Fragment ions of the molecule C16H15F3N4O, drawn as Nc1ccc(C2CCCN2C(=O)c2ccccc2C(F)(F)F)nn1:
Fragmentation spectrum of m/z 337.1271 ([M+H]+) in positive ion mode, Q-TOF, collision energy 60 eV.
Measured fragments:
m/e               RelativeIntensity
===================================
77.039            80
94.065            70
95.029            53
104.050           90
106.053           87
121.076           69
131.061           178
133.064           885
145.026           999
146.072           168
148.087           265
173.022           323
